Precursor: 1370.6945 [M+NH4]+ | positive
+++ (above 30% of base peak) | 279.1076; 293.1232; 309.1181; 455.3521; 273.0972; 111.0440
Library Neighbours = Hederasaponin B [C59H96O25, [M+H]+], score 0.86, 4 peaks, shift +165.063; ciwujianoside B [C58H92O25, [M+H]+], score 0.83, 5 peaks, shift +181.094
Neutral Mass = 1352.6612
Formula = C64H104O30
Rdbe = 13
Class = Terpene glycosides
Groups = ester, alcohol, glycoside
Name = Helianthoside 2
Smiles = CC1OC(OC2C(OC3CCC4(C)C(CCC5(C)C4CC=C4C6CC(C)(C)CCC6(C(=O)OC6OCC(O)C(O)C6OC6OC(C)C(OC7OC(CO)C(O)C(O)C7O)C(O)C6O)C(O)CC45C)C3(C)C)OC(CO)C(OC3OCC(O)C(O)C3O)C2O)C(O)C(O)C1O
Instrument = Orbitrap ID-X
Collision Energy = 15% (normalized)
